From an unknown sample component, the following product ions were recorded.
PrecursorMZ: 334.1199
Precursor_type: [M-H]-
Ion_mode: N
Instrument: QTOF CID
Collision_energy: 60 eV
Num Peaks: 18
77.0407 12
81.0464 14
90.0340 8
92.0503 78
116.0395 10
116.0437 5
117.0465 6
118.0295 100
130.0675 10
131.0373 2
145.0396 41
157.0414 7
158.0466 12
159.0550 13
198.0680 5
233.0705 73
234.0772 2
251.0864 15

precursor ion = C19H16N3O3-
fragments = 233.0705 C15H9N2O-, 159.0550 C9H7N2O-, 158.0466 C9H6N2O-, 145.0396 C8H5N2O-, 118.0295 C7H4NO-, 92.0503 C6H6N-, 81.0464 C4H5N2-, 77.0407 C6H5-
formula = C19H17N3O3
groups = amide; benzene ring
smiles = Cc1cc(C(=O)Nc2ccccc2C(=O)NCc2ccccc2)on1
